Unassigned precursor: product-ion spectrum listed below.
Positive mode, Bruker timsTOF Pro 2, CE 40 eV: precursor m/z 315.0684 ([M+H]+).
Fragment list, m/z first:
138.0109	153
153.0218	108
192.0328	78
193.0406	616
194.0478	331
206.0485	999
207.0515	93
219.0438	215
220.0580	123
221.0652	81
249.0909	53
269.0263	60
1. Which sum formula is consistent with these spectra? C12H15ClN4O2S
2. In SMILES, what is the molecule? CCS(=O)(=O)NCCc1nc(-c2ccc(Cl)cc2)n[nH]1
3. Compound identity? N-{2-[3-(4-chlorophenyl)-1H-1,2,4-triazol-5-yl]ethyl}ethane-1-sulfonamide
